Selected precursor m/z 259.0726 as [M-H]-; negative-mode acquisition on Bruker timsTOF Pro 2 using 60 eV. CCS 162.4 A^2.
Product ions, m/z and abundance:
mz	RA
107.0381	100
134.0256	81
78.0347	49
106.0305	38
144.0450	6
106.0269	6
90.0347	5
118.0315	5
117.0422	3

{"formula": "C13H12N2O4", "smiles": "NC(=O)COc1ccc(NC(=O)c2ccoc2)cc1"}
